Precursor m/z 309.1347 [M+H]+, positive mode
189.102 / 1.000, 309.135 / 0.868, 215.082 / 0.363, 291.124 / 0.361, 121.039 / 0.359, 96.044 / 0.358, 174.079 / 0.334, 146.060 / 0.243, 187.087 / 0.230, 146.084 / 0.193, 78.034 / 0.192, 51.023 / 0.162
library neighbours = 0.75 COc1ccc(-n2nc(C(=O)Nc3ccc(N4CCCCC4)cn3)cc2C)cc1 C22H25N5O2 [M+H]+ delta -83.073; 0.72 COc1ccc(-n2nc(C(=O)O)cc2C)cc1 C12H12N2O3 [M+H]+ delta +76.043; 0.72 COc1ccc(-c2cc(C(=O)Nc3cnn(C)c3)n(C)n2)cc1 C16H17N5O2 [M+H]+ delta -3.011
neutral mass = 308.1273
formula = C17H16N4O2
fragments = 291.124 C17H15N4O+; 215.082 C12H11N2O2+; 189.102 C11H13N2O+
neutral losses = H2O (water) to 291.124
groups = amide, methoxy, benzene ring, pyridine, pyrazole
smiles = COc1ccc(-c2cc(C(=O)Nc3ccccn3)n(C)n2)cc1
name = EiM08-38451
instrument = Orbitrap ID-X, MSn scans merged into one pseudo-MS2
collision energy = merged NCE 20/30/40/60
